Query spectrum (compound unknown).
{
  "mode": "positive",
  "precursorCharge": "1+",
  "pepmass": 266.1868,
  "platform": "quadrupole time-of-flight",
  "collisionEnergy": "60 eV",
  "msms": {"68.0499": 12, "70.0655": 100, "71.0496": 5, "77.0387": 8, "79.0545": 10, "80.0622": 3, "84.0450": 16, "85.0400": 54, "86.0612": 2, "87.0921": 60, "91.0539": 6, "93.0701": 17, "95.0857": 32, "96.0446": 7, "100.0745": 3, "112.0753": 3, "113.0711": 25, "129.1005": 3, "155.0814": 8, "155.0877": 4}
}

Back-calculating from [M+H]+, 266.1868 - 1.0073 yields a neutral mass of 265.1795 Da.
With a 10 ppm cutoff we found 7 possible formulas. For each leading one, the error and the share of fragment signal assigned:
C7H23N9S -0.7 ppm, 59%
C14H23N3O2 +1.9 ppm, 98%
C11H24FN3O3 -2.4 ppm, 46%
C9H24ClN7 +5.1 ppm, 46%
C7H20FN9O +7.7 ppm, 86%
Selected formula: C14H23N3O2 (error +1.9 ppm, RDBE 5).
Given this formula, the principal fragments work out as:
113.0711 C5H9N2O+, loss of C9H15NO
95.0857 C7H11+, loss of C7H13N3O2
93.0701 C7H9+, loss of C7H15N3O2
87.0921 C4H11N2+, loss of C10H13NO2
85.0400 C3H5N2O+, loss of C11H19NO
84.0450 C4H6NO+, loss of C10H18N2O
79.0545 C6H7+, loss of C8H17N3O2
70.0655 C4H8N+, loss of C10H16N2O2; pyrrolinium (proline/pyrrolidine immonium)
68.0499 C4H6N+, loss of C10H18N2O2
Cleaved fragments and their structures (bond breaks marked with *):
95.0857 *CC1=CCCCC1
93.0701 *CC1=CCCCC1
87.0921 *NC1CCN(*)C1
79.0545 *C1=CCCCC1
Candidate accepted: CC(=O)NC1CCN(C(=O)NCC2=CCCCC2)C1, C14H23N3O2.
